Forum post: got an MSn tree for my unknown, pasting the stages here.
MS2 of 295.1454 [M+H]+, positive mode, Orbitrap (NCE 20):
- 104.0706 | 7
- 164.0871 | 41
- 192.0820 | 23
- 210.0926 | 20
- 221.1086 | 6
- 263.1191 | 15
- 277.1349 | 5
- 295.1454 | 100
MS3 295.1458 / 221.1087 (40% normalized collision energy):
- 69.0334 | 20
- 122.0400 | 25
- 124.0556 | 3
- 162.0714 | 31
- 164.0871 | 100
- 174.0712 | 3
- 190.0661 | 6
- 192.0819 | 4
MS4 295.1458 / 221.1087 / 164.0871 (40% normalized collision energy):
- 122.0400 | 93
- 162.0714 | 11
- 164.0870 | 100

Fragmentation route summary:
C15H20FN2O3+, minus C3H6O2 gives C12H14FN2O+, minus C2H3NO gives C10H11FN+
formula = C15H19FN2O3
smiles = C(CNC(=O)C1CCN(c2ccccc2F)C1)C(=O)OC
